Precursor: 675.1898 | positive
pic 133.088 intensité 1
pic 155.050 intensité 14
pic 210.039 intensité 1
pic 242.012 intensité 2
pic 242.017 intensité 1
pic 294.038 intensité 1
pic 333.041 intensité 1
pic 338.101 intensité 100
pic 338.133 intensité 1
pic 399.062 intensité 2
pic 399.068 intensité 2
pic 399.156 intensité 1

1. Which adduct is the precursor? [2M+H]+
2. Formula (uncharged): C17H14F3NO3
3. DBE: 10
4. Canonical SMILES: O=C(c1ccc2ccccc2c1)N1CCC(C(=O)O)(C(F)(F)F)C1
5. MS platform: Bruker timsTOF Pro 2
6. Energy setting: 40 eV
7. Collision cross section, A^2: 245.7
